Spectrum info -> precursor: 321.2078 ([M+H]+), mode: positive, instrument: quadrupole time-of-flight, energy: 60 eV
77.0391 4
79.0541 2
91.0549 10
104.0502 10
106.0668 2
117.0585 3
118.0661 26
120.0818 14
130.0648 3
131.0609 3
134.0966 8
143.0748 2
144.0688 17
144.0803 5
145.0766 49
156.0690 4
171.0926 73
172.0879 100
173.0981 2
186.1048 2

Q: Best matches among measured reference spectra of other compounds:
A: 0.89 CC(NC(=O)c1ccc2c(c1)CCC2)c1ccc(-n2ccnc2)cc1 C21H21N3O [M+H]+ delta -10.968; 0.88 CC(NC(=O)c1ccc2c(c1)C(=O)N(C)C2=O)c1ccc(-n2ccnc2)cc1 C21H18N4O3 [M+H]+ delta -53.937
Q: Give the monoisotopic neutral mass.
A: 320.2001
Q: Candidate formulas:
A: C17H33FS2 (-0.8 ppm), C20H24N4 (+1.3 ppm), C10H22F2N10 (+2.6 ppm); 18 CHNOPSFCl formulas within 10 ppm
Q: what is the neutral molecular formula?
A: C20H24N4
Q: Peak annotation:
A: 172.0879 C10H10N3+, 171.0926 C11H11N2+, 145.0766 C9H9N2+, 144.0688 C9H8N2+, 120.0818 C8H10N+, 118.0661 C8H8N+, 104.0502 C7H6N+, 91.0549 C7H7+
Q: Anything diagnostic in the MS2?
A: 91.0549 = benzyl/tropylium, 77.0391 = phenyl
Q: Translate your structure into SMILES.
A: CC(NCc1cccc(N(C)C)c1)c1ccc(-n2ccnc2)cc1
